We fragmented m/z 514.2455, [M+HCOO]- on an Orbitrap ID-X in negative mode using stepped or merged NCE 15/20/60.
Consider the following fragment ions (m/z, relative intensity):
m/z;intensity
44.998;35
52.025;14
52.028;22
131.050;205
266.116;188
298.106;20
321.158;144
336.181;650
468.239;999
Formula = C28H31N5O2
Fragments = 468.239 C28H30N5O2-; 336.181 C19H22N5O-; 131.050 C9H7O-
Neutral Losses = CH2O2 (formic acid from the adduct) to 468.239
Class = Organoheterocyclic compounds > Pyrrolopyrimidines
Smiles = CC1(C)C(=O)N(C2CCc3c(O)cccc32)c2nc(Nc3cccc(CN4CCCC4)c3)ncc21
